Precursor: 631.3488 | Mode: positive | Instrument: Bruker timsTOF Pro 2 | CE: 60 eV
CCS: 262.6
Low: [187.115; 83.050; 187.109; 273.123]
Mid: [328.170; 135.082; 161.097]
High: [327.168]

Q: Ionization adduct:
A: [2M+Na]+
Q: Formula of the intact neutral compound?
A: C17H24N2O3
Q: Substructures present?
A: amide, pyridine
Q: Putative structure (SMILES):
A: CN(CC1CCCCO1)C(=O)c1ccnc(OC2CCC2)c1
Q: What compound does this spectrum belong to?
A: 2-cyclobutoxy-N-methyl-N-[(oxan-2-yl)methyl]pyridine-4-carboxamide
